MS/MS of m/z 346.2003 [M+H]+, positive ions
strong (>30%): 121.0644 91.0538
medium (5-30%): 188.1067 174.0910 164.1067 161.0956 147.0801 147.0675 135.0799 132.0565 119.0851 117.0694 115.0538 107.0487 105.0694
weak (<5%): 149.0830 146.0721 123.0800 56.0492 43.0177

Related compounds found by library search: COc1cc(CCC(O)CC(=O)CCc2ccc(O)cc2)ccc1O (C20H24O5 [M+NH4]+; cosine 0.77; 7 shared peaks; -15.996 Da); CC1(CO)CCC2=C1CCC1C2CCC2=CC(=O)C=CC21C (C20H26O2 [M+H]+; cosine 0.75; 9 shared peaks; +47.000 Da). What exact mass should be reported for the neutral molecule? 345.1940. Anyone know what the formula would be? C20H27NO4. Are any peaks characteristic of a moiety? 91.0538 = benzyl/tropylium. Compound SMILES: C(C)(NC(C)C(O)c1ccc(OC)cc1)C(O)c1ccc(OC)cc1. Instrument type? Orbitrap ID-X. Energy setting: 60% (normalized).
